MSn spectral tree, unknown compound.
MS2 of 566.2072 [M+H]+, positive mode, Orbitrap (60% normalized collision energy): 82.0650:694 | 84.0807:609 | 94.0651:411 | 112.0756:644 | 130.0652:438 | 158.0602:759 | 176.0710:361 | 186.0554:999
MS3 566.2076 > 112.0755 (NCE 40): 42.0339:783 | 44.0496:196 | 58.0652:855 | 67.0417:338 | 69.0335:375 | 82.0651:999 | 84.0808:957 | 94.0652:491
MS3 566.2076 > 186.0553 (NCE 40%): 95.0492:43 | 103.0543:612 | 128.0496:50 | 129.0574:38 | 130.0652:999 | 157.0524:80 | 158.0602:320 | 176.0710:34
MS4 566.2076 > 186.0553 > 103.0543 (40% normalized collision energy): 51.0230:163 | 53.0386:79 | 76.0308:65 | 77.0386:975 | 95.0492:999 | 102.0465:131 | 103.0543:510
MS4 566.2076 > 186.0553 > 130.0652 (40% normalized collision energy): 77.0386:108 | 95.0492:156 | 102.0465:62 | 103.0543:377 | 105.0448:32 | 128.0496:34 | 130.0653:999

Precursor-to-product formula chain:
C31H29ClN7O2+ -(C25H19ClN6O)-> C6H10NO+
C31H29ClN7O2+ -(C20H21ClN6)-> C11H8NO2+ -(C2O2)-> C9H8N+
Assigned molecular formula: C31H28ClN7O2
Identify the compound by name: THZ2
What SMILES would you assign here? CN(C)CC=CC(=O)Nc1cccc(C(=O)Nc2cccc(Nc3ncc(Cl)c(-c4c[nH]c5ccccc45)n3)c2)c1
